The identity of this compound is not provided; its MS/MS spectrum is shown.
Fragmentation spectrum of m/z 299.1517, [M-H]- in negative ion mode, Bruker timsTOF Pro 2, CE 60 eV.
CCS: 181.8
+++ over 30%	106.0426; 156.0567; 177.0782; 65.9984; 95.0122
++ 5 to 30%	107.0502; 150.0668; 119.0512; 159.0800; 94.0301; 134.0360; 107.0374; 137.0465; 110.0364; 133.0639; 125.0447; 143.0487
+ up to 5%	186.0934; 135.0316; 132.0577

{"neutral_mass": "300.1586", "precursor_ion": "C16H19N4O2-", "formula": "C16H20N4O2", "rdbe": "9", "groups": "amide; methoxy; benzene ring; piperidine", "smiles": "c1(OC)ccccc1CC1CCN(C(=O)c2c[nH]nn2)CC1"}
